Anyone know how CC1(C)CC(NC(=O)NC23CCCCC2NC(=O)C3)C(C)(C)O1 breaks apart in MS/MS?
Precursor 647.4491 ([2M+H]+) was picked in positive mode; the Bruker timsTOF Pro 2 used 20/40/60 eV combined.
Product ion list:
109.1013=3 / 126.1289=4 / 138.0921=16 / 169.1350=15 / 187.1447=25 / 198.1242=4 / 324.2290=100
Ion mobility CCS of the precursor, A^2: 256.6
